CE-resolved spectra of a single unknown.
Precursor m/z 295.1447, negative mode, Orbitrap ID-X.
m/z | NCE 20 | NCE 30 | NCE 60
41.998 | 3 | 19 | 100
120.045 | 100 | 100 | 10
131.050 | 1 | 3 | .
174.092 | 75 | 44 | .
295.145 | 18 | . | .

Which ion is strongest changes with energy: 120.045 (C7H6NO-) at the low end, 41.998 (CNO-) at the high end.
- What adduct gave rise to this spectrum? [M-H]-
- Formula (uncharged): C18H20N2O2
- Any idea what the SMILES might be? CCNC(=O)C(Cc1ccccc1)NC(=O)c1ccccc1
